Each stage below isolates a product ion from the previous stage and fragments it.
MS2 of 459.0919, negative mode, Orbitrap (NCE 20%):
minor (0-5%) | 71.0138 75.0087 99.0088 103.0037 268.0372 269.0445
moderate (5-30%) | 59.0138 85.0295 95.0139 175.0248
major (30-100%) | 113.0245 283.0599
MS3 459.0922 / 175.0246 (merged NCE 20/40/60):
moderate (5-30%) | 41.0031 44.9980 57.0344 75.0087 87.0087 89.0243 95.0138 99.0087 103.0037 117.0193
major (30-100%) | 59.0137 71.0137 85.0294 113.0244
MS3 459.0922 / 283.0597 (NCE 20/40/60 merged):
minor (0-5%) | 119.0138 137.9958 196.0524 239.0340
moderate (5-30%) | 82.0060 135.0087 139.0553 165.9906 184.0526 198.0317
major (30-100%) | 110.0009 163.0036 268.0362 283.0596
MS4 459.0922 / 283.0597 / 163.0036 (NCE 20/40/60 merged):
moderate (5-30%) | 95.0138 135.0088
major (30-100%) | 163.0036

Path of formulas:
C22H19O11-, minus C16H12O5 gives C6H7O6-
C22H19O11-, minus C6H8O6 gives C16H11O5-
- Which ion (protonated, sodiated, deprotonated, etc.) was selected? [M-H]-
- what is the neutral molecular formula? C22H20O11
- Compound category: Phenylpropanoids and polyketides > Flavonoids > Flavonoid glycosides
- Structure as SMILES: COc1c(OC2OC(C(=O)O)C(O)C(O)C2O)cc(O)c2c(=O)cc(-c3ccccc3)oc12
- Compound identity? Wogonoside
- Typical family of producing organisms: Lamiaceae
